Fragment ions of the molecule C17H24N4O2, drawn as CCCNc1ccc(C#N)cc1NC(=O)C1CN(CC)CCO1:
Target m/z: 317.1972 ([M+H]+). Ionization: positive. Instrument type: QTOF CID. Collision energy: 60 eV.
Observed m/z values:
strong (>30%): 84.0809 [C5H10N+] 86.0968 [C5H12N+] 114.0915 [C6H12NO+]
medium (5-30%): 144.0561 [C8H6N3+]
weak (<5%): 70.0661 [C4H8N+] 72.0814 [C4H10N+] 85.0514 86.0603 [C4H8NO+] 96.0809 [C6H10N+] 105.0446 117.0460 [C7H5N2+] 158.0700 [C9H8N3+]
